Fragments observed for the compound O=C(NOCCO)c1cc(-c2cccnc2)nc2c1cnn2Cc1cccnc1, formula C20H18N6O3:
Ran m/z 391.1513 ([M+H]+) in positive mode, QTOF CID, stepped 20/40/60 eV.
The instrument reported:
92.0499 (9%) "C6H6N+"
93.0576 (7%) "C6H7N+"
182.0722 (7%)
209.0824 (5%) "C12H9N4+"
250.0730 (5%) "C13H8N5O+"
259.0990 (10%)
286.1098 (20%) "C17H12N5+"
287.1173 (83%)
313.1203 (13%) "C18H13N6+"
314.1119 (5%)
329.1160 (24%) "C18H13N6O+"
391.1520 (100%) "C20H19N6O3+"
CCS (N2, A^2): 195.1
